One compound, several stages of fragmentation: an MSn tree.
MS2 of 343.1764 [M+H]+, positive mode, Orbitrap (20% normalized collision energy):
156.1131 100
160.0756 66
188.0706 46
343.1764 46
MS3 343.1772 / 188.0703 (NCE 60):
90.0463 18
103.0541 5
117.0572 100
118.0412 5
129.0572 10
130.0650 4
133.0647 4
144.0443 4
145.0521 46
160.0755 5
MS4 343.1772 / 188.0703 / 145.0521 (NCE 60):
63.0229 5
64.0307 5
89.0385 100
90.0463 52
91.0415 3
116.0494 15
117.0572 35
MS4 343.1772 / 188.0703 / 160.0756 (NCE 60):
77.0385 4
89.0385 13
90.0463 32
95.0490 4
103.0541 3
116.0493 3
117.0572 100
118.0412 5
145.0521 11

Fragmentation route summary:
C18H23N4O3+, minus C7H13N3O gives C11H10NO2+, minus C2H3O gives C9H7NO+
C18H23N4O3+, minus C7H13N3O gives C11H10NO2+, minus CO gives C10H10NO+
Which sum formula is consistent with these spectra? C18H22N4O3
Can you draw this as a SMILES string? COc1ccc2[nH]cc(CC(=O)N3CCC4C(C3)NC(=O)N4C)c2c1
What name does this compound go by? (3aR,7aS)-5-[2-(5-methoxy-1H-indol-3-yl)acetyl]-1-methyl-octahydro-1H-imidazo[4,5-c]pyridin-2-one
